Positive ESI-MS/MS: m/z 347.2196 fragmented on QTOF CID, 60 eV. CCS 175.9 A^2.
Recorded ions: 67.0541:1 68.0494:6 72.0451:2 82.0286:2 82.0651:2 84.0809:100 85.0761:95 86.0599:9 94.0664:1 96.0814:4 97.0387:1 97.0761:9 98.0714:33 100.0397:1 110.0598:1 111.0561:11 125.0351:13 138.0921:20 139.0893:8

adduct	[M+H]+
formula	C17H26N6O2
fragments	138.0921 C8H12NO+; 125.0351 C5H5N2O2+; 111.0561 C5H7N2O+; 98.0714 C4H8N3+; 97.0761 C5H9N2+; 86.0599 C4H8NO+; 85.0761 C4H9N2+; 84.0809 C5H10N+
rdbe	8
smiles	C1CCN(C(=O)CCc2nc(CCC)no2)CC1n1nc(C)nc1C
